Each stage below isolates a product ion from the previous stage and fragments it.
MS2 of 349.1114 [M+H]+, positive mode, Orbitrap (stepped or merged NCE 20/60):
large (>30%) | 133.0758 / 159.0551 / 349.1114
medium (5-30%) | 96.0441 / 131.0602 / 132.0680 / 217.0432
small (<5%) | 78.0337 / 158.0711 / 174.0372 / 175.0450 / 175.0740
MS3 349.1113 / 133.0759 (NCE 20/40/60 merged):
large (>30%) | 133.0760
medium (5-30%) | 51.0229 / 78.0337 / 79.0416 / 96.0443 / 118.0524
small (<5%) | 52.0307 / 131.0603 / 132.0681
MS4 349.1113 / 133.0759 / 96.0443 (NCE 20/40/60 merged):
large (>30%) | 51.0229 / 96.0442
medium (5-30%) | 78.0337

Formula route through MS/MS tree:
C19H17N4OS+, minus C11H8N2OS gives C8H9N2+
Question: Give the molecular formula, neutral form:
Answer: C19H16N4OS
Question: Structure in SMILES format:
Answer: n1cc(CNC(=O)c2c(C)nc3ccccn23)cc(-c2cccs2)c1
